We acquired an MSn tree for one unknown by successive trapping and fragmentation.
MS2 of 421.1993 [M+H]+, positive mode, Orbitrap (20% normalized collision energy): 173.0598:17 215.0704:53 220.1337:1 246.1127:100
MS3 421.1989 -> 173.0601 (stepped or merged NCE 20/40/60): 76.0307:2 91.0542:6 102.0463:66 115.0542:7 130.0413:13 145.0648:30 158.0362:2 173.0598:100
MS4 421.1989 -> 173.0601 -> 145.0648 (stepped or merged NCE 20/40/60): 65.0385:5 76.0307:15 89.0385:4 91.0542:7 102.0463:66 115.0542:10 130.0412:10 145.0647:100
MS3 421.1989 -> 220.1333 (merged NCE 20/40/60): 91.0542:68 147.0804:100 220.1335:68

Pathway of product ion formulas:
C22H25N6O3+ -(C11H16N6O)-> C11H9O2+ -(CO)-> C10H9O+
C22H25N6O3+ -(C9H7N5O)-> C13H18NO2+
Neutral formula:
C22H24N6O3
Which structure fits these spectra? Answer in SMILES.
COc1ccc(C2C(C(=O)NCc3nnnn3-c3ccccc3)CCC(=O)N2C)cc1
